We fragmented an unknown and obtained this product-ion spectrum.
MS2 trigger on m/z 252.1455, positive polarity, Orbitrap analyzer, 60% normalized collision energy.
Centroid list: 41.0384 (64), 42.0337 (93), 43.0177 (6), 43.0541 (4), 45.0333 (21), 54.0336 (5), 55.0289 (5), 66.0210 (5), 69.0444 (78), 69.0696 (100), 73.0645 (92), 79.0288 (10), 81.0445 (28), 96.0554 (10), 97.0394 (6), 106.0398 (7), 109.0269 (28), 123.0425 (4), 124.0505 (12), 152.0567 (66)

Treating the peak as [M+H]+ leaves a neutral of 252.1455 - 1.0073 = 251.1382 Da.
Even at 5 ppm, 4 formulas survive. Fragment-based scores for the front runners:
C11H17N5O2 0.0 ppm, 100%
C11H25NOS2 +1.9 ppm, 69%
C6H18ClN9 +3.4 ppm, 71%
C8H18FN5O3 -4.6 ppm, 73%
The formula C11H17N5O2 best accounts for the observed fragments, at 0.0 ppm and RDBE 6.
Explained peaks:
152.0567 C5H6N5O+, loss of C6H12O
73.0645 C4H9O+, loss of C7H9N5O
69.0696 C5H9+, loss of C6H9N5O2
43.0541 C3H7+, loss of C8H11N5O2
41.0384 C3H5+, loss of C8H13N5O2
For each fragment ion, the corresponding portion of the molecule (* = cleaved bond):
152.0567 *n1cnc2c(nnn2C)c1=O
73.0645 *C(C)(C)OC
69.0696 *CCC(*)(C)C
Candidate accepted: COC(C)(C)CCn1cnc2c(nnn2C)c1=O, C11H17N5O2.
